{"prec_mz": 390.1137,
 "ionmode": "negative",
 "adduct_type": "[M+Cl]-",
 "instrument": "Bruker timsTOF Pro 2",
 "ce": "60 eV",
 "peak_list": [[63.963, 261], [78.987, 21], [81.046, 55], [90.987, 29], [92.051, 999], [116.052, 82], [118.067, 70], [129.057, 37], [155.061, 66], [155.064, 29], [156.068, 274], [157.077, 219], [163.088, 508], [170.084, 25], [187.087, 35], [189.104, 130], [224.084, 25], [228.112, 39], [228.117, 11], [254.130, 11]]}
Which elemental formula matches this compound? C18H18FN5O2
What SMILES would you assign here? COc1cc(Cc2cnc(N)nc2N)ccc1OCc1ccncc1F
